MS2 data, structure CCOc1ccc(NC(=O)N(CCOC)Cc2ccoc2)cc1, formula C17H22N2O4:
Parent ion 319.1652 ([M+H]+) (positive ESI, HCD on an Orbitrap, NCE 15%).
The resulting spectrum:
n,mass/charge,I
1,44.049,7
2,76.076,58
3,81.033,23
4,124.076,5
5,150.091,7
6,156.102,100
7,218.118,27
8,319.165,21
